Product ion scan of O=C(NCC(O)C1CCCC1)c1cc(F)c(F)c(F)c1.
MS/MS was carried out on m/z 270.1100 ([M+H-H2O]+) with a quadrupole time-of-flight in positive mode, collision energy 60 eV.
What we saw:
67.0540 10
77.0384 2
81.0137 27
93.0692 4
95.0863 4
131.0108 100
159.0119 57
160.0110 2
CCS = 157.1
